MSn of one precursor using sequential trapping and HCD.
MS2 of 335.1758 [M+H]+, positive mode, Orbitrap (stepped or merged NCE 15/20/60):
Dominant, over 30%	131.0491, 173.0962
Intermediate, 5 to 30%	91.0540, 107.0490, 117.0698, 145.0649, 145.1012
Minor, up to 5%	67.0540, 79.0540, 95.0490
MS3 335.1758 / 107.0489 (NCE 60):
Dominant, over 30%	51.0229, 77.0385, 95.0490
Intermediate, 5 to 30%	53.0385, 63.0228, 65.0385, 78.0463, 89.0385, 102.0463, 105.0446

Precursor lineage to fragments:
C21H23N2O2+, minus C14H16N2O gives C7H7O+
FORMULA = C21H22N2O2
SMILES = N#Cc1ccc(OCCNC2CC3(CCC3)Oc3ccccc32)cc1
